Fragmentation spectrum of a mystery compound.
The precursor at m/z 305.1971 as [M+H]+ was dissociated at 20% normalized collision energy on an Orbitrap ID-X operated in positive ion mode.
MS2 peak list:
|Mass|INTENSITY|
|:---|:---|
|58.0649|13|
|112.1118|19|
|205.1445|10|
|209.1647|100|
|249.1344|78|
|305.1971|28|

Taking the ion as [M+H]+, the neutral mass is 305.1971 - 1.0073 = 304.1898 Da.
8 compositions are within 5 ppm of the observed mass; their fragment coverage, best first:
C16H24N4O2 -0.3 ppm, 100%
C9H21FN10O +4.7 ppm, 65%
C13H25FN4O3 -4.1 ppm, 60%
The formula C16H24N4O2 best accounts for the observed fragments, at -0.3 ppm and RDBE 7.
With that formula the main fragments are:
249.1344 C12H17N4O2+, loss of C4H8
209.1647 C12H21N2O+, loss of C4H4N2O
205.1445 C11H17N4+, loss of C5H8O2
112.1118 C7H14N+, loss of C9H11N3O2
58.0649 C3H8N+, loss of C13H17N3O2
Fragment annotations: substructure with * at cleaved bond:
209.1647 *CC1CCCN(CC2CC(=O)N(C)C2)C1
112.1118 *CC1CCCN(C*)C1
Conclusion: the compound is CN1CC(CN2CCCC(COc3ncccn3)C2)CC1=O, formula C16H24N4O2.
Some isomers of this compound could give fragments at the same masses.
